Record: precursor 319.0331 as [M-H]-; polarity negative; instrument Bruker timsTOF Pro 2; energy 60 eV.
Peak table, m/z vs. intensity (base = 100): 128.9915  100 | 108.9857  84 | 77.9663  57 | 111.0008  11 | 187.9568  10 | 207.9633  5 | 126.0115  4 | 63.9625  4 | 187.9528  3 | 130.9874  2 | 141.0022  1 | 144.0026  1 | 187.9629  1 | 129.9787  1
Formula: C12H14ClFN2O3S
Rdbe: 6
Smiles: NC(=O)CC1(CNS(=O)(=O)c2ccc(Cl)cc2F)CC1
Name: 2-{1-[(4-chloro-2-fluorobenzenesulfonamido)methyl]cyclopropyl}acetamide
